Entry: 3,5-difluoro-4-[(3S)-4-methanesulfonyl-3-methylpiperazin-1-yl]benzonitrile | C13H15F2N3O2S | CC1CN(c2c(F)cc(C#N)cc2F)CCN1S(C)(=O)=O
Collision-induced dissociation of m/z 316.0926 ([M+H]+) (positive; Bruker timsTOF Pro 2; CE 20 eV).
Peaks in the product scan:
major (above 30% of base peak): m/z 181.0575 [C9H7F2N2+] / 194.0656 / 237.1077 [C12H13F2N3+] / 316.0935 [C13H16F2N3O2S+]
moderate (5-30%): m/z 122.0270 [C3H8NO2S+]
